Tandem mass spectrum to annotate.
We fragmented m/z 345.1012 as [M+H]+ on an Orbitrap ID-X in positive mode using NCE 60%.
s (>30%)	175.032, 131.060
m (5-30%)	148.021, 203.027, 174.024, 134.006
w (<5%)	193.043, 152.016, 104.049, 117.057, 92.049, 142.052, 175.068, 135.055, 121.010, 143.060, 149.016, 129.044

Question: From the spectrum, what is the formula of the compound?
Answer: C16H16N4O3S
Question: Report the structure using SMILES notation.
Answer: CCN(C(=O)c1cccc(Nc2nccs2)c1)C1CC(=O)NC1=O
